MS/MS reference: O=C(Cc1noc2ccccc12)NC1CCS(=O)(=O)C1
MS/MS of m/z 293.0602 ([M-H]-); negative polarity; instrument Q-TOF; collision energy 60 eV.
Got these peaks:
strong (>30%): 119.0506
medium (5-30%): 118.0298 [C7H4NO-] 132.0464 [C8H6NO-]
weak (<5%): 93.0356 [C6H5O-] 117.0345 [C8H5O-]
